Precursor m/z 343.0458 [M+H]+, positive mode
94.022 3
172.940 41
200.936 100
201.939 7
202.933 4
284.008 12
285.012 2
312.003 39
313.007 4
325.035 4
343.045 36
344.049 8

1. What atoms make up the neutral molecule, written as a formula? C14H16BrFN2O2
2. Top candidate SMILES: CNC(=O)C1CCCN(C(=O)c2cc(F)cc(Br)c2)C1
3. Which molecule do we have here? 1-(3-bromo-5-fluorobenzoyl)-N-methylpiperidine-3-carboxamide
4. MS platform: Bruker timsTOF Pro 2
5. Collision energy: stepped 20/40/60 eV
6. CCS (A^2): 169.6
